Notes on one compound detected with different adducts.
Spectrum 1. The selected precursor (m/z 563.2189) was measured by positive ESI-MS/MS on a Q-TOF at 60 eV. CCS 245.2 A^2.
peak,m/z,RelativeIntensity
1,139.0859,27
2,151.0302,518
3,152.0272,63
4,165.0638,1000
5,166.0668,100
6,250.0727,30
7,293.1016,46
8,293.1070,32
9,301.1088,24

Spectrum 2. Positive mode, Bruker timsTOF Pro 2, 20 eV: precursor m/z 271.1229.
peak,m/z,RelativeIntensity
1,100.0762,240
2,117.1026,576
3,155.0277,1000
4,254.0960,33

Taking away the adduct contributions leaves 270.1148 from 563.2189 as [2M+Na]+; 270.1156 from 271.1229 as [M+H]+.
Formula	C11H18N4O2S
Fragments	from the [2M+Na]+ precursor, 165.0638 C6H10N2NaO2+; 152.0272 C6H6N3S+; 151.0302 C5H8N2NaS+
Smiles	Cc1nc(NC(=O)NCC(C)(C)C(N)=O)sc1C
Name	3-{[(4,5-dimethyl-1,3-thiazol-2-yl)carbamoyl]amino}-2,2-dimethylpropanamide
